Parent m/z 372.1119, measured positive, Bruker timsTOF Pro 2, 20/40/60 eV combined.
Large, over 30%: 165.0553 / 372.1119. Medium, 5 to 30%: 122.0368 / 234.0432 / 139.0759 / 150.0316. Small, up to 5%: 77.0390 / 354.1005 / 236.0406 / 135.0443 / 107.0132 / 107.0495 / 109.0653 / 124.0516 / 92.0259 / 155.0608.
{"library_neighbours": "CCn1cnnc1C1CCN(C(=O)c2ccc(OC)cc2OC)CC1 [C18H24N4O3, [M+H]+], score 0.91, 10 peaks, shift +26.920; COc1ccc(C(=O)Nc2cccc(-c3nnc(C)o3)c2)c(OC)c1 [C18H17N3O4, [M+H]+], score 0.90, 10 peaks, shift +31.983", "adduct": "[M+H]+", "formula": "C19H18ClN3O3", "fragments": "354.1005 C19H17ClN3O2+; 234.0432 C11H9ClN3O+; 165.0553 C9H9O3+; 139.0759 C8H11O2+; 77.0390 C6H5+", "neutral_losses": "H2O (water) to 354.1005", "diagnostic_ions": "135.0443 = methylenedioxybenzyl or methoxybenzoyl; 77.0390 = phenyl", "smiles": "COc1ccc(C(=O)Nc2nn(-c3ccccc3Cl)cc2C)c(OC)c1"}
